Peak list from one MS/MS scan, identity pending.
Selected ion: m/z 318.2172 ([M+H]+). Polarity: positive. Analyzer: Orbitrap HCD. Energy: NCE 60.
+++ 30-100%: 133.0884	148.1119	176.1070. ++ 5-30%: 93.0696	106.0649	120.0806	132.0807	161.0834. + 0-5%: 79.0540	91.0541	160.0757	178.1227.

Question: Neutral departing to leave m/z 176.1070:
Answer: C7H14N2O
Question: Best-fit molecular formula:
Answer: C18H27N3O2
Question: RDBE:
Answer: 7
Question: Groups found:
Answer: amide; pyridine
Question: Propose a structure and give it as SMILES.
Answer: CCc1nc(C(C)C)ccc1C(=O)N1CCCN(C(C)=O)CC1
